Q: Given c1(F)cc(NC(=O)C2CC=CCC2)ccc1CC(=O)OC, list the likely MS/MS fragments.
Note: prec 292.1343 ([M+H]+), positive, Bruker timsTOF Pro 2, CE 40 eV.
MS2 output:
30-100%: 81.0711, 124.0566, 138.0724, 150.0360. 5-30%: 79.0553, 107.0300, 109.0454, 125.0410, 139.0561, 140.0515, 182.0623, 204.1188, 210.0568, 232.1141. 0-5%: 77.0392, 91.0553, 111.0610, 137.0643, 167.0513, 178.0667.
